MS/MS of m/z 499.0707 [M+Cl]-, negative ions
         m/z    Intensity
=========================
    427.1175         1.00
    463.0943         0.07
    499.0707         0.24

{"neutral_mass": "464.1031", "candidate_formulas": "C20H21F5N2OS2 (-0.5 ppm), C17H31ClFO5PS2 (-2.2 ppm), C22H18Cl2N8 (-4.0 ppm), C12H20F3N6O8P (-4.2 ppm); 203 CHNOPSFCl formulas within 5 ppm", "formula": "C22H18Cl2N8", "fragments": "463.0943 C22H17Cl2N8-; 427.1175 C22H16ClN8-", "class": "Pyrimidines and pyrimidine derivatives", "groups": "nitrile; benzene ring; pyridine; imidazole; pyrimidine; aryl chloride", "smiles": "Cc1cnc(-c2cnc(NCCNc3ccc(C#N)cn3)nc2-c2ccc(Cl)cc2Cl)[nH]1", "instrument": "Orbitrap ID-X", "collision_energy": "15% (normalized)"}
